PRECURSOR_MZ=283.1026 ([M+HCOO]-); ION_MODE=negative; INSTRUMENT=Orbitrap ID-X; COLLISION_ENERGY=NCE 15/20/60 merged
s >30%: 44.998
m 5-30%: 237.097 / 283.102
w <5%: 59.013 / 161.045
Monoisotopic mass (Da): 238.1053. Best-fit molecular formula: C9H18O7. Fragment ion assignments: 237.097 C9H17O7-, 161.045 C6H9O5-, 44.998 CHO2-. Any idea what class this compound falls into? Organooxygen compounds. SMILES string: C(C)(O)COC1OC(CO)C(O)C(O)C1O. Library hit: 2-Hydroxypropyl beta-D-glucopyranoside.
